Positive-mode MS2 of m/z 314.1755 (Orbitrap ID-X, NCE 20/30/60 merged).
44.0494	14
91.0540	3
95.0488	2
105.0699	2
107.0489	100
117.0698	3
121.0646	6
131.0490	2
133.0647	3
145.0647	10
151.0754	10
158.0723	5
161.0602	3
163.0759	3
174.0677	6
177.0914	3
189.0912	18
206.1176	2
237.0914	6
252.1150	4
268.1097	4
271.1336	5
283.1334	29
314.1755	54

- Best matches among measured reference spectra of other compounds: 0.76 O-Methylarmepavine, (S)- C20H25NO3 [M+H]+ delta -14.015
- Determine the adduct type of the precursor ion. [M+H]+
- Uncharged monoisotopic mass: 313.1678
- Candidate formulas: C19H23NO3 (+1.4 ppm), C9H21F2N7O3 (+2.6 ppm), C13H24N5O2P (+4.7 ppm); 14 CHNOPSFCl formulas within 5 ppm
- Formula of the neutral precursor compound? C19H23NO3
- Assign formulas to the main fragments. 283.1334 C18H19O3+, 237.0914 C16H13O2+, 189.0912 C12H13O2+, 174.0677 C11H10O2+, 151.0754 C9H11O2+, 145.0647 C10H9O+, 107.0489 C7H7O+, 44.0494 C2H6N+
- Which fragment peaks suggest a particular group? 121.0646 = methoxybenzyl, 107.0489 = hydroxybenzyl
- Name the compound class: Benzylisoquinolines
- Title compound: Armepavine
- Structure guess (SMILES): O(C)c1cc2c(cc1OC)CCN(C)C2Cc1ccc(O)cc1
